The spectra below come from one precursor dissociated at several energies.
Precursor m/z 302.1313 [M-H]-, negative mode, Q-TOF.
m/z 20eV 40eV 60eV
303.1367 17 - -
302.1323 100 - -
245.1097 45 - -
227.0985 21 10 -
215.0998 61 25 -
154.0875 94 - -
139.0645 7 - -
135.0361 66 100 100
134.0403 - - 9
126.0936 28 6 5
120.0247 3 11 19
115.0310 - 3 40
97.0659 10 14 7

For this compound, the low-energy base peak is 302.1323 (C16H17FN3O2-) and the high-energy base peak is 135.0361 (C7H4FN2-).
Q: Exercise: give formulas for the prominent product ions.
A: 245.1097 C14H14FN2O-, 227.0985 C14H12FN2-, 215.0998 C13H12FN2-, 154.0875 C8H12NO2-, 135.0361 C7H4FN2-, 126.0936 C7H12NO-, 120.0247 C7H3FN-, 97.0659 C6H9O-
Q: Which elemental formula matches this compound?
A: C16H18FN3O2
Q: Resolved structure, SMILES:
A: CNC(=O)C12CCOCC1CN(c1cccc(F)c1C#N)C2
